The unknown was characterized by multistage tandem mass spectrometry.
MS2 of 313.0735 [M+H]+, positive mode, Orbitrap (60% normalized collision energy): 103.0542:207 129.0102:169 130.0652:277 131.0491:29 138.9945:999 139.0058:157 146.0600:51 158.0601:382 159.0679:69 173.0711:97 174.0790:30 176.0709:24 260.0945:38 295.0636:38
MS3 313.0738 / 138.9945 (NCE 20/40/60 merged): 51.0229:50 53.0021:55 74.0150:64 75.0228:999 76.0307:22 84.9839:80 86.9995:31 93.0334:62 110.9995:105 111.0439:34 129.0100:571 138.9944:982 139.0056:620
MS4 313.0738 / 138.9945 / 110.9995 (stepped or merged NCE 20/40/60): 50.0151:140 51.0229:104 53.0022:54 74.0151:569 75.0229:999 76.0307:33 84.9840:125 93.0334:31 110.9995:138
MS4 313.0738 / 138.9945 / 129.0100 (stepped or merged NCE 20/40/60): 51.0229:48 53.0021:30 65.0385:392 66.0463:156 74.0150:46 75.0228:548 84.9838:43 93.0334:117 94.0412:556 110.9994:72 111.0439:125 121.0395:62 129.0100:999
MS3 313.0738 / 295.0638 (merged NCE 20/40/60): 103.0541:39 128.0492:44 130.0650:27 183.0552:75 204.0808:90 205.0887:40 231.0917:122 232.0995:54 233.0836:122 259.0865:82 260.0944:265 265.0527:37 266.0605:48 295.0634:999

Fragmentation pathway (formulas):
C17H14ClN2O2+, minus C10H10N2O gives C7H4ClO+, minus CO gives C6H4Cl+
C17H14ClN2O2+, minus H2O gives C17H12ClN2O+
1. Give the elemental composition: C17H13ClN2O2
2. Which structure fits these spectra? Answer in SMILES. O=C(NCc1cncc(-c2ccco2)c1)c1cccc(Cl)c1
